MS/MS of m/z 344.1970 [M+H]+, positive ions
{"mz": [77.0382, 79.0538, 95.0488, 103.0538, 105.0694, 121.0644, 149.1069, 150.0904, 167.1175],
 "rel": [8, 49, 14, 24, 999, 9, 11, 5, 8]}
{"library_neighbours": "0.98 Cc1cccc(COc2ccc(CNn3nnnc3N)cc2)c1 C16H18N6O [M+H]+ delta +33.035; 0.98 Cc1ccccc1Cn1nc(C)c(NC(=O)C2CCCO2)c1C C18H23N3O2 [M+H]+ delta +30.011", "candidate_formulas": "C19H25N3O3 (+0.4 ppm), C14H26ClN7O (+2.9 ppm), C16H32ClF2NS (-4.3 ppm); 21 CHNOPSFCl formulas within 5 ppm", "formula": "C19H25N3O3", "fragments": "105.0694 C8H9+; 79.0538 C6H7+", "smiles": "O=C1N(CC(=O)NCc2ccc(C)cc2)C(=O)NC12CCCCC2C", "instrument": "Orbitrap ID-X", "collision_energy": "60% (normalized)"}
